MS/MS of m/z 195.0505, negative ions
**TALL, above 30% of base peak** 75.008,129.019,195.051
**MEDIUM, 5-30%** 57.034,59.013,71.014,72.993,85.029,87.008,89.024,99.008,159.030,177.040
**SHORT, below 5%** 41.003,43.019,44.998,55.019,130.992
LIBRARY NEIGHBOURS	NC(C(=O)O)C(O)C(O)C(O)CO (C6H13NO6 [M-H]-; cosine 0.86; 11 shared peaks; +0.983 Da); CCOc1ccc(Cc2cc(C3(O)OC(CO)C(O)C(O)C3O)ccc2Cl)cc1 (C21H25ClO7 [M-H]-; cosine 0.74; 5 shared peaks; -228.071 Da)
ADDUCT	[M-H]-
NEUTRAL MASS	196.0583
FORMULA	C6H12O7
FRAGMENTS	129.019 C5H5O4-; 75.008 C2H3O3-; 59.013 C2H3O2-
CLASS	Organic oxygen compounds > Organooxygen compounds > Carbohydrates and carbohydrate conjugates
NP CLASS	Carbohydrates / Saccharides
GROUPS	carboxylic acid; alcohol
NAME	gluconic acid
SMILES	O=C(O)C(O)C(O)C(O)C(O)CO
REPORTED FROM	Escherichia coli, Arabidopsis thaliana, among others
INSTRUMENT	Orbitrap ID-X, MSn scans merged into one pseudo-MS2
COLLISION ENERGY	merged NCE 20/30/40/60
